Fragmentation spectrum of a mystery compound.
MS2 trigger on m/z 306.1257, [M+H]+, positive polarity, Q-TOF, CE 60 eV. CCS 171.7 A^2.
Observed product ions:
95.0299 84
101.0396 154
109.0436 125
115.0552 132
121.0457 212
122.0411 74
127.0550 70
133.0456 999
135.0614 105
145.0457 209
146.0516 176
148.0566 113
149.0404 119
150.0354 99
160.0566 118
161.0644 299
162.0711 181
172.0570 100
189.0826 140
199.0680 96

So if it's [M+H]+, the molecule itself is 306.1257 - 1.0073 = 305.1184 Da.
There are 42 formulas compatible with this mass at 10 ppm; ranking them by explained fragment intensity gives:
C15H16FN3O3 +2.8 ppm, 87%
C8H13F2N9O2 +7.9 ppm, 87%
C13H13F2N7 -5.3 ppm, 83%
No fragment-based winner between C15H16FN3O3 and C8H13F2N9O2; C15H16FN3O3 is assigned (+2.8 ppm, RDBE 9).
Fragment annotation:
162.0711 C10H9FN+, loss of C5H8N2O3
161.0644 C10H8FN+, loss of C5H9N2O3
146.0516 C10H7F+, loss of C5H10N3O3
145.0457 C10H6F+, loss of C5H11N3O3
133.0456 C9H6F+, loss of C6H11N3O3
The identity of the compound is O=C1NC2=C(C(=O)N(CCCO)C2)C(c2cccc(F)c2)N1, formula C15H16FN3O3.
